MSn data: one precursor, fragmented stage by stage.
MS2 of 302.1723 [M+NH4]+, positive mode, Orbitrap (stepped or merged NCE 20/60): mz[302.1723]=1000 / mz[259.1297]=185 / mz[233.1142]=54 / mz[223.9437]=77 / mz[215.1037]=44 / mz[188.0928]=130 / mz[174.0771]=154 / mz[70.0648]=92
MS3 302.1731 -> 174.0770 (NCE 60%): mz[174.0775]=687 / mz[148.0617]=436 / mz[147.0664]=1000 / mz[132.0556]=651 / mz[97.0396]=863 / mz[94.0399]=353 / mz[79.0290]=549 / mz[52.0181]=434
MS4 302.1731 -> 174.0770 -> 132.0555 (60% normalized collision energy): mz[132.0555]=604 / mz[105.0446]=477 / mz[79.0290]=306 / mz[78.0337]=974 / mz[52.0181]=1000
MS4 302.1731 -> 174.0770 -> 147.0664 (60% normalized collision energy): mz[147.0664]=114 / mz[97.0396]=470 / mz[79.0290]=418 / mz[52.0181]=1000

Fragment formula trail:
C14H20N7O+ -(C6H12N2O)-> C8H8N5+ -(CH2N2)-> C7H6N3+
C14H20N7O+ -(C6H12N2O)-> C8H8N5+ -(CHN)-> C7H7N4+
Formula: C14H16N6O
Smiles: Cn1ncc2c(Nc3ccccc3)nc(NCCO)nc21
